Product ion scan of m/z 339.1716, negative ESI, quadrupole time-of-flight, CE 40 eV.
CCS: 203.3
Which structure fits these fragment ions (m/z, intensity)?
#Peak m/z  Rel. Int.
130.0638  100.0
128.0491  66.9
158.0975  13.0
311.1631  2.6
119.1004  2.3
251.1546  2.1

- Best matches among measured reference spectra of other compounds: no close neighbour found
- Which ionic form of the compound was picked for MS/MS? [M-H]-
- Determine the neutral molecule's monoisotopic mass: 340.1787
- What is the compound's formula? C20H24N2O3
- Assign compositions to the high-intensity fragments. 158.0975 C11H12N-; 130.0638 C6H10O3-; 128.0491 C9H6N-
- Enter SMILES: O=C(O)C1CCC(C(=O)N2CC3(CCC3)c3ccccc32)N1C1CC1
